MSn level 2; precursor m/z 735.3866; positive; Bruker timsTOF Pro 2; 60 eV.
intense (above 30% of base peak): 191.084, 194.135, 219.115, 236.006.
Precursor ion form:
[2M+H]+
Neutral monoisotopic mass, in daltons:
367.1896
What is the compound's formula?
C21H25N3O3
Can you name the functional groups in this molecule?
amide, alcohol, urea, benzene ring
Structure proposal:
c1(C(=O)N(C)C)cccc(CCNC(=O)NC2c3ccccc3CC2O)c1
